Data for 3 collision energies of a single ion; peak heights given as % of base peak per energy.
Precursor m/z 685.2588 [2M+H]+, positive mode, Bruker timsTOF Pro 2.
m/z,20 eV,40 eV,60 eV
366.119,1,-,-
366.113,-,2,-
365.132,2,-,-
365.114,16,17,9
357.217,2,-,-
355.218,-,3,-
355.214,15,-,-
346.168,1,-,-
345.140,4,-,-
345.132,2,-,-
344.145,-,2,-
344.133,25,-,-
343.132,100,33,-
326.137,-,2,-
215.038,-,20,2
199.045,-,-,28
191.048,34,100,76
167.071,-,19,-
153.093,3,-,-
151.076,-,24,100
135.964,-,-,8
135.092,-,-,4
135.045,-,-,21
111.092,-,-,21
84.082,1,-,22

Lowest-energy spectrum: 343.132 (C15H23N2O5S+) on top. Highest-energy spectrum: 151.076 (C9H11O2+) on top.
FRAGMENTS	343.132 C15H23N2O5S+, 191.048 C6H11N2O3S+, 151.076 C9H11O2+, 135.045 C8H7O2+, 111.092 C6H11N2+, 84.082 C5H10N+
FORMULA	C15H22N2O5S
SMILES	COc1cc(C)c(S(=O)(=O)NC2CCCCNC2=O)cc1OC
